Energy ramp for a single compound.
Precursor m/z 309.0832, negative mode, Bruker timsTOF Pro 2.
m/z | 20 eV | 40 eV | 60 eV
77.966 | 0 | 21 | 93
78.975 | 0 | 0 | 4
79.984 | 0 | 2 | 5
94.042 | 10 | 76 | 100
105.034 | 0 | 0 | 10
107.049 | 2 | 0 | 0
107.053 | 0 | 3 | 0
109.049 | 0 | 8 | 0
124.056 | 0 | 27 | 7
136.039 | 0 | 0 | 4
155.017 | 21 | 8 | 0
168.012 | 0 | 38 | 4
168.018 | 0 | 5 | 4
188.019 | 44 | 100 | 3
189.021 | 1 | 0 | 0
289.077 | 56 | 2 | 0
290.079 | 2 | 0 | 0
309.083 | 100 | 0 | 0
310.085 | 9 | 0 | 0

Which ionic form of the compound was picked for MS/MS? [M-H]-. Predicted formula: C13H15FN4O2S. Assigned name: 2-fluoro-5-methyl-N-{2-[(pyrimidin-2-yl)amino]ethyl}benzene-1-sulfonamide. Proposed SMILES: Cc1ccc(F)c(S(=O)(=O)NCCNc2ncccn2)c1.
